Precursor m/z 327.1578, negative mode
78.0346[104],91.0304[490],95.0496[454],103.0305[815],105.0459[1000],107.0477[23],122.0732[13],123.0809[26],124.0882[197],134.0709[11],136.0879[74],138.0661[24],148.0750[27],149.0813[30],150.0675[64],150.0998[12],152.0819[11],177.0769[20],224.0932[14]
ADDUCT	[M-H]-
CANDIDATE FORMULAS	C16H20N6O2 (+0.9 ppm), C11H26FN4O4P (-7.6 ppm), C13H30ClN2O3P (-9.7 ppm); 41 CHNOPSFCl formulas within 10 ppm
FORMULA	C16H20N6O2
PRECURSOR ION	C16H19N6O2-
FRAGMENTS	124.0882 C6H10N3-, 105.0459 C6H5N2-, 103.0305 C6H3N2-, 91.0304 C5H3N2-, 78.0346 C5H4N-
NAME	1-methyl-5-[2-(3-propyl-1H-1,2,4-triazol-5-yl)morpholine-4-carbonyl]-1H-pyrrole-3-carbonitrile
SMILES	C1COC(c2nc(CCC)n[nH]2)CN1C(=O)c1cc(C#N)cn1C
INSTRUMENT	Bruker timsTOF Pro 2
COLLISION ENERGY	60 eV
CCS	179.0
